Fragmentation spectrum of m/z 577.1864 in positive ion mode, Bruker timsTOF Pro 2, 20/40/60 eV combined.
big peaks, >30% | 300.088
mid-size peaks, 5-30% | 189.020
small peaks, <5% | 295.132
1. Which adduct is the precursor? [2M+Na]+
2. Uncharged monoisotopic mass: 277.0984
3. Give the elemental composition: C11H19NO5S
4. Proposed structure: CC(C)S(=O)(=O)CC(=O)NC1(C(=O)O)CCCC1
